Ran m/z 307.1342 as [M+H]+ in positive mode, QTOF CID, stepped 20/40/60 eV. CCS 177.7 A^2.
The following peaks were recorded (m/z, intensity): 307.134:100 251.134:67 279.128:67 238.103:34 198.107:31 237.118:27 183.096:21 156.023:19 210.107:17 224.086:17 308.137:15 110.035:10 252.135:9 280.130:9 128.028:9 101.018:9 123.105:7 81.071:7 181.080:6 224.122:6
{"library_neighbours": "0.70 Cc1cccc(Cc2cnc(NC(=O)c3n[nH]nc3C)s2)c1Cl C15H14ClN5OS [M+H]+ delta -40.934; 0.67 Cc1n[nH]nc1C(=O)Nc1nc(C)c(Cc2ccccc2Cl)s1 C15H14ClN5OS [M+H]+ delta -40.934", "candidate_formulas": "C17H19FO4 (+0.6 ppm), C14H24Cl2N2O (+1.2 ppm), C10H19FN6O2S (-1.6 ppm), C13H18N6OS (+2.1 ppm); 39 CHNOPSFCl formulas within 10 ppm", "formula": "C13H18N6OS", "fragments": "224.086 C10H14N3OS+, 198.107 C9H16N3S+, 183.096 C9H15N2S+, 156.023 C5H6N3OS+, 110.035 C4H4N3O+", "smiles": "Cc1n[nH]nc1C(=O)Nc1nnc(CC2CCCCC2)s1"}
